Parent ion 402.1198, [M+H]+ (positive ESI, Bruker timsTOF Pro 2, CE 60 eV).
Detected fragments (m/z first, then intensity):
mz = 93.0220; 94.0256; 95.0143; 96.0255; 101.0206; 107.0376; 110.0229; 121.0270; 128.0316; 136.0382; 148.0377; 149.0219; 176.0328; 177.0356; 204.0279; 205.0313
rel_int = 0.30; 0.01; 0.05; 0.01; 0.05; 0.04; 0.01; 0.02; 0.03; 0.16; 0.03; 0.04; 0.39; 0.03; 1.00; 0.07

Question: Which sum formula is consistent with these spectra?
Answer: C18H19ClF3N3O2
Question: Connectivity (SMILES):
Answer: CN(C)C(CNC(=O)c1ccc(OCC(F)(F)F)nc1)c1ccccc1Cl
